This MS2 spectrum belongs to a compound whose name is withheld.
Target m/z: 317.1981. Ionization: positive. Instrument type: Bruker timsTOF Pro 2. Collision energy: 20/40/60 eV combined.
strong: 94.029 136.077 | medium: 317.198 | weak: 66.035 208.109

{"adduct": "[M+H]+", "formula": "C17H24N4O2", "smiles": "Cc1cc(CN2CCN(C(=O)c3cccn3C(C)C)CC2)no1"}
